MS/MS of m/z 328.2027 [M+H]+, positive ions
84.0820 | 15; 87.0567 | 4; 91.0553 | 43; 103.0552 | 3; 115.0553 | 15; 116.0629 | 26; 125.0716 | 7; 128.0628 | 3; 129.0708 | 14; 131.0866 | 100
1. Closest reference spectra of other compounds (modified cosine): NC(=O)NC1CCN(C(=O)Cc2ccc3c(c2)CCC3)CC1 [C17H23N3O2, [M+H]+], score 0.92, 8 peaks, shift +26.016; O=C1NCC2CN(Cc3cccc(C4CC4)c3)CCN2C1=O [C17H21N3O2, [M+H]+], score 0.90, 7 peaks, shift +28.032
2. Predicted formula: C19H25N3O2
3. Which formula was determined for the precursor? C19H26N3O2+
4. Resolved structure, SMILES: C1CNC(=O)N1C1CCN(C(=O)Cc2ccc3c(c2)CCC3)CC1
5. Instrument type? Bruker timsTOF Pro 2
6. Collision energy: 60 eV
7. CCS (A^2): 181.4
